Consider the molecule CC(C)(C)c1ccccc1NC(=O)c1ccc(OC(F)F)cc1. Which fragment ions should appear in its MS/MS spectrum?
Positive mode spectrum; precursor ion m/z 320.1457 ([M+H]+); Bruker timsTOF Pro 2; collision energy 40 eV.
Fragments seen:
strong: m/z 171.0262 [C8H5F2O2+]
medium: m/z 121.0289 [C7H5O2+], 264.0836 [C14H12F2NO2+]
weak: m/z 120.0450
CCS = 173.8
